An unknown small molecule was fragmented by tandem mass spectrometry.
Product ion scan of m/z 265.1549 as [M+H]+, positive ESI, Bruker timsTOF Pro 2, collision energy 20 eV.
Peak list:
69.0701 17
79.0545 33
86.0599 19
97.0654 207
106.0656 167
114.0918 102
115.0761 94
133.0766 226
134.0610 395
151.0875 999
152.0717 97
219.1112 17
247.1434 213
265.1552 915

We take [M+H]+, so the intact neutral weighs 265.1549 - 1.0073 = 264.1476 Da.
Got 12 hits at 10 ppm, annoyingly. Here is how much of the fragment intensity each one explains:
C14H20N2O3 +0.9 ppm, 99%
C8H21N6O2P +4.8 ppm, 27%
C7H17FN8O2 +6.7 ppm, 94%
Fragment-based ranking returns C14H20N2O3; error = +0.9 ppm, RDBE = 6.
Peak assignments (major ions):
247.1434 C14H19N2O2+, loss of water (H2O)
151.0875 C8H11N2O+, loss of C6H10O2
134.0610 C8H8NO+, loss of C6H13NO2
133.0766 C8H9N2+, loss of C6H12O3
115.0761 C6H11O2+, loss of C8H10N2O
114.0918 C6H12NO+, loss of C8H9NO2
106.0656 C7H8N+, loss of C7H13NO3
97.0654 C6H9O+, loss of C8H12N2O2
79.0545 C6H7+, loss of C8H14N2O3
Give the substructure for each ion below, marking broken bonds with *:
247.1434 *CCC1(NC(=O)c2ccc(C)c(C)n2)CCOC1
151.0875 *NC(=O)c1ccc(C)c(C)n1
134.0610 *C(=O)c1ccc(C)c(C)n1
115.0761 *C1(CCO)CCOC1
Formula C14H20N2O3 - structure Cc1ccc(C(=O)NC2(CCO)CCOC2)nc1C.
